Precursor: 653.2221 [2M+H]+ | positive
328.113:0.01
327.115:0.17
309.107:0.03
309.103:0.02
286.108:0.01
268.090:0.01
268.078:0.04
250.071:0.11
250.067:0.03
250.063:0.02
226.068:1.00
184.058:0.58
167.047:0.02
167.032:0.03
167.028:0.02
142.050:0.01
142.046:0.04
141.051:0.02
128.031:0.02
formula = C15H16F2N2O4
fragments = 327.115 C15H17F2N2O4+, 268.078 C13H12F2NO3+, 226.068 C11H10F2NO2+, 142.046 C7H6F2N+
smiles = CC(=O)NC(CC(=O)NC1(C(=O)O)CC1)c1c(F)cccc1F
instrument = Bruker timsTOF Pro 2
collision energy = 40 eV
ccs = 242.6
